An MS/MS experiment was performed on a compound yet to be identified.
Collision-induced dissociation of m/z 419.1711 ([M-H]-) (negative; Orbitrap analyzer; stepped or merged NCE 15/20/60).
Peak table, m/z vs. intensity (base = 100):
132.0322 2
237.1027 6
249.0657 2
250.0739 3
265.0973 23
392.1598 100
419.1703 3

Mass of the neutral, [M-H]- basis: 419.1711 + 1.0073 = 420.1784 Da
Within 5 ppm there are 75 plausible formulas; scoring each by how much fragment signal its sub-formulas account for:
C18H25ClN8O2 -1.2 ppm, 99%
C13H22F2N10O4 -2.3 ppm, 100%
C23H24N4O4 -3.3 ppm, 100%
Fragment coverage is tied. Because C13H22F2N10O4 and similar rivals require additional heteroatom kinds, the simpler C23H24N4O4 is chosen (-3.3 ppm; RDBE 14).
Which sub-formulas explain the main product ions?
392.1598 C22H22N3O4-, loss of hydrogen cyanide (CHN)
265.0973 C16H13N2O2-, loss of C7H10N2O2
237.1027 C15H13N2O-, loss of C8H10N2O3
Record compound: brensocatib [C23H24N4O4] Cn1c(=O)oc2ccc(-c3ccc(CC(C#N)NC(=O)C4CNCCCO4)cc3)cc21
